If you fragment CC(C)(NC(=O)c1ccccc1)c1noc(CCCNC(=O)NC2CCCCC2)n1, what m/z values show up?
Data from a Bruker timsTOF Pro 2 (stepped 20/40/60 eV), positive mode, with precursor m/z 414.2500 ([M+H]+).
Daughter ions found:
peaks = [(77.0395, 0.18), (105.0341, 0.87), (122.0608, 0.09), (162.0922, 0.08), (168.1138, 0.07), (289.1669, 1.00), (315.1459, 0.08), (414.2504, 0.30)]
